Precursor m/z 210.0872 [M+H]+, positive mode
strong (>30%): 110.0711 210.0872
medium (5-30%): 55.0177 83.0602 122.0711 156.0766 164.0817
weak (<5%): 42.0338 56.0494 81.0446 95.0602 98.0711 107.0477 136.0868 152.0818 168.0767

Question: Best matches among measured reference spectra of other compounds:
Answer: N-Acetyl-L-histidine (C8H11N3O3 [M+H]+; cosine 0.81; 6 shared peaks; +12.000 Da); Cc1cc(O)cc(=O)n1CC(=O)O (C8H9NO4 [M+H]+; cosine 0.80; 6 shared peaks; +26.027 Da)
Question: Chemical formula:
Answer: C9H11N3O3
Question: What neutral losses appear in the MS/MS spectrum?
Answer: CH2O2 (formic acid (or H2O + CO)) to 164.0817
Question: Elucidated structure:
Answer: n1c(C)cc2n1CCC(=O)N2CC(=O)O
Question: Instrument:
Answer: Orbitrap ID-X
Question: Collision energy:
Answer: merged NCE 20/45/60
